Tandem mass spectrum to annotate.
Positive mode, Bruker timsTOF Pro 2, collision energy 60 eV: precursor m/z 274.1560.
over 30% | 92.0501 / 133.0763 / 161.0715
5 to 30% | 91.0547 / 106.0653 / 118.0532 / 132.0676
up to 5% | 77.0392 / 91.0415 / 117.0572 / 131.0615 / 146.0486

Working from [M+H]+: M = 274.1560 - 1.0073 = 273.1487 Da.
Even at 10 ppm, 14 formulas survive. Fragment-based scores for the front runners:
C8H19N9S +1.1 ppm, 79%
C15H19N3O2 +3.6 ppm, 100%
C8H16FN9O +9.3 ppm, 100%
Parsimony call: C15H19N3O2 (+3.6 ppm, RDBE 8) beats C8H16FN9O, which covers the fragments equally but needs more heteroatom kinds.
Explaining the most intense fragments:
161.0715 C9H9N2O+, loss of C6H11NO
133.0763 C8H9N2+, loss of C7H11NO2
132.0676 C8H8N2+, loss of C7H12NO2
118.0532 C7H6N2+, loss of C8H14NO2
106.0653 C7H8N+, loss of C8H12N2O2
92.0501 C6H6N+, loss of C9H14N2O2
Product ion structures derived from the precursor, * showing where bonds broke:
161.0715 *Cn1c(=O)n(C)c2ccccc21
Matched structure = N-cyclopentyl-2-(3-methyl-2-oxo-2,3-dihydro-1H-1,3-benzodiazol-1-yl)acetamide, C15H19N3O2, Cn1c(=O)n(CC(=O)NC2CCCC2)c2ccccc21
